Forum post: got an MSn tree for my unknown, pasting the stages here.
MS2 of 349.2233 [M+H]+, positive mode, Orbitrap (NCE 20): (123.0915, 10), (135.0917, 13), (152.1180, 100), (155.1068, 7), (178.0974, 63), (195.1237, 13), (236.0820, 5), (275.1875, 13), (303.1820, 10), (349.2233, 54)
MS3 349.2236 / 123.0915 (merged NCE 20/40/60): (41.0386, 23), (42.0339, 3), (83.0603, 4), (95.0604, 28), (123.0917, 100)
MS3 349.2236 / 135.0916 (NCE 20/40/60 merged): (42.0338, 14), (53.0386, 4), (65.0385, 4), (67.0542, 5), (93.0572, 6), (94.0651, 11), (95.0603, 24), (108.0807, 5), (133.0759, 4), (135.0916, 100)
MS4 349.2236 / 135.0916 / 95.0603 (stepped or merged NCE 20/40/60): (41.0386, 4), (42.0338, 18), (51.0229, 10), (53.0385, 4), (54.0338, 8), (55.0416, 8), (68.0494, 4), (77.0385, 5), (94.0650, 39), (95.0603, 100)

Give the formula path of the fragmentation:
C18H29N4O3+, minus C11H18N2O3 gives C7H11N2+
C18H29N4O3+, minus C10H18N2O3 gives C8H11N2+, minus C3H4 gives C5H7N2+
Question: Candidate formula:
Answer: C18H28N4O3
Question: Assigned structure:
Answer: CCOC(=O)C1CCC(NC(=O)N2CCC(c3cnn(C)c3)C2)CC1
